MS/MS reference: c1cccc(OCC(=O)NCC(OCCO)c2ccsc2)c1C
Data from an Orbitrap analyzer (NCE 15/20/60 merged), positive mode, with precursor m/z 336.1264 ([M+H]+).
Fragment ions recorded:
strong (>30%): 274.090 [C15H16NO2S+] 91.054 [C7H7+]
medium (5-30%): 121.064 [C8H9O+] 138.037 [C7H8NS+] 111.026 [C6H7S+] 109.064 [C7H9O+] 93.069 [C7H9+] 123.026 [C7H7S+] 217.068 126.037 [C6H8NS+] 239.053 256.079 [C15H14NOS+]
weak (<5%): 97.010 [C5H5S+] 166.032 [C8H8NOS+] 167.040 [C8H9NOS+]
